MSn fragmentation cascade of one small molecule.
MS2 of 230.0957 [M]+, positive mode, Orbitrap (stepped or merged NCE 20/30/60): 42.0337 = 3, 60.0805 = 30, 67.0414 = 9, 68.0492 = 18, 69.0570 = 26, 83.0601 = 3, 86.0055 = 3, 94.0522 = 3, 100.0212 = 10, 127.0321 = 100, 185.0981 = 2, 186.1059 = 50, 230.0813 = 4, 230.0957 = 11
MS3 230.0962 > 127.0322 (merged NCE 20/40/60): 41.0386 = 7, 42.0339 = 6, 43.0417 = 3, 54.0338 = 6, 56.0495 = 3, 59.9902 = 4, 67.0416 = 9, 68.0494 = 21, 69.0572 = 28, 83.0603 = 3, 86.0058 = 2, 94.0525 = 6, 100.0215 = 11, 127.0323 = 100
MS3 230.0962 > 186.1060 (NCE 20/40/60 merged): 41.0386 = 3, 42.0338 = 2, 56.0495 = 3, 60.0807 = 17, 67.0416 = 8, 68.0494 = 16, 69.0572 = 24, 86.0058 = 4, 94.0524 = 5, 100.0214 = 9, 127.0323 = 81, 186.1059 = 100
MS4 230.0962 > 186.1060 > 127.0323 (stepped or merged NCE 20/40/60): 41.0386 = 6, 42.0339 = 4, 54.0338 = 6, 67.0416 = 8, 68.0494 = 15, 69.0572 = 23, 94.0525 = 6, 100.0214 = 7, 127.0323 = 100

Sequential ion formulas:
C9H16N3O2S+ -(C4H9NO2)-> C5H7N2S+
C9H16N3O2S+ -(CO2)-> C8H16N3S+ -(C3H9N)-> C5H7N2S+
- Suggest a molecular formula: C9H16N3O2S+
- Classify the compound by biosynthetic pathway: Alkaloids / Histidine alkaloids
- Any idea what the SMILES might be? C[N+](C)(C)C(Cc1c[nH]c(=S)[nH]1)C(=O)O
- Exam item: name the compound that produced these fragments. trimethyl-[(2S)-1-oxidanyl-1-oxidanylidene-3-(2-sulfanylidene-1,3-dihydroimidazol-4-yl)propan-2-yl]azanium
